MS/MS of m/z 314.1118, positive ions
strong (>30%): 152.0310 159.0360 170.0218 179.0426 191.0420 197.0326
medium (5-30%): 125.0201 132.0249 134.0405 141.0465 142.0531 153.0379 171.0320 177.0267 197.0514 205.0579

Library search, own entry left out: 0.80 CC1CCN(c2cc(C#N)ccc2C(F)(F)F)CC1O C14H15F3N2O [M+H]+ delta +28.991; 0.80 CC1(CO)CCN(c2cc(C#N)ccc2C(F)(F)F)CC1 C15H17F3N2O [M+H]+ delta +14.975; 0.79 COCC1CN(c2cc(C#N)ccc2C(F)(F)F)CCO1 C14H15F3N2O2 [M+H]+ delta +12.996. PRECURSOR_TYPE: [M+H]+. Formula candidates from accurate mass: C10H24N3O2PS2 (-0.7 ppm), C11H24ClN3OS2 (-1.3 ppm), C14H14F3N3O2 (+2.3 ppm), C9H15ClF3N7 (+5.0 ppm), C11H23NO5S2 (+8.8 ppm); 45 CHNOPSFCl formulas within 10 ppm. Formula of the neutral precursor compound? C14H14F3N3O2. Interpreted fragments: 197.0326 C9H4F3N2+, 191.0420 C10H5F2N2+, 170.0218 C8H3F3N+, 152.0310 C8H4F2N+, 125.0201 C7H3F2+. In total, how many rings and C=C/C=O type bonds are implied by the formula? 8. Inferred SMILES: CNC(=O)C1CN(c2ccc(C(F)(F)F)c(C#N)c2)CCO1. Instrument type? Bruker timsTOF Pro 2. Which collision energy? 60 eV. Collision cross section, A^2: 164.1.
